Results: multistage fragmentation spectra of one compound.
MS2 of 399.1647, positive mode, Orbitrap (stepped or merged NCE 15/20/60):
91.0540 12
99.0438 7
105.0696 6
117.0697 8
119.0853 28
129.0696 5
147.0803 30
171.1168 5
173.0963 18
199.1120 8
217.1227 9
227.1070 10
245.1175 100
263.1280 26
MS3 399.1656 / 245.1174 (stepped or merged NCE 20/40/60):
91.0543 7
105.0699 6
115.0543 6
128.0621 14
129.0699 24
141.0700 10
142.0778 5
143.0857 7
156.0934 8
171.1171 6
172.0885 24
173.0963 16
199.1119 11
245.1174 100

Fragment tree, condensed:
C19H27O9+, minus C4H10O6 gives C15H17O3+
adduct	[M+H]+
formula	C19H26O9
class	Sesquiterpenoids
smiles	C=C(COC(=O)C(O)C(O)CO)C12OC1C1(C)C(=CC2=O)C(O)C(O)CC1C
